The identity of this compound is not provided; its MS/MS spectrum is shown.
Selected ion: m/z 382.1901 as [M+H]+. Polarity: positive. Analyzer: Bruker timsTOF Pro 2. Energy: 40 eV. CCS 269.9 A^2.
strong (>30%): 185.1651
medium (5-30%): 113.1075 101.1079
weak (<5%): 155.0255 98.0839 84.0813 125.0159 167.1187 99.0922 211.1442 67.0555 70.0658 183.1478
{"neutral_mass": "381.1819", "precursor_ion": "C19H29ClN3O3+", "fragments": "185.1651 C10H21N2O+; 113.1075 C6H13N2+; 101.1079 C5H13N2+", "diagnostic_ions": "125.0159 = chlorobenzyl", "formula": "C19H28ClN3O3", "rdbe": "7", "groups": "methoxy; tertiary amine; urea; benzene ring; piperazine; aryl chloride", "smiles": "COc1ccc(Cl)cc1CNC(=O)N1CCN(C2CCOCC2)CC1C"}
